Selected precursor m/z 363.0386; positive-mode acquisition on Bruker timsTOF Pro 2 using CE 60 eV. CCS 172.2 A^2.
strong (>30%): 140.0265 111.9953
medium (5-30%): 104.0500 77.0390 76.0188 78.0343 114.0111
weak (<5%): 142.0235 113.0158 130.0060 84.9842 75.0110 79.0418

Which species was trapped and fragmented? [M+H]+
Monoisotopic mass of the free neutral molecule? 362.0303
Formula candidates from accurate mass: C10H6F4N8OS (-2.3 ppm), C19H10ClF3O2 (-2.3 ppm), C14H13ClF2N2O3S (+2.7 ppm), C15H14ClF2O4P (+7.4 ppm); 168 CHNOPSFCl formulas within 10 ppm
Give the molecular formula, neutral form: C14H13ClF2N2O3S
MS2 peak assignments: 140.0265 C7H7ClN+; 111.9953 C5H3ClN+; 104.0500 C7H6N+
Annotation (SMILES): CC(NS(=O)(=O)c1ccccc1OC(F)F)c1ccc(Cl)cn1
Name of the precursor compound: N-[(1S)-1-(5-chloropyridin-2-yl)ethyl]-2-(difluoromethoxy)benzene-1-sulfonamide
